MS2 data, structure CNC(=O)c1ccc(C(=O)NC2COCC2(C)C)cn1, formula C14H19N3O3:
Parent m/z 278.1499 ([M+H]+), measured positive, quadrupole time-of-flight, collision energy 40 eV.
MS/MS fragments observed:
260.1396 100 C14H18N3O2+
219.1132 25 C12H15N2O2+
187.0743 16
162.0668 16 C8H8N3O+
142.0867 65 C7H12NO2+
99.0809 25 C6H11O+
97.0650 19 C6H9O+
81.0703 16 C6H9+
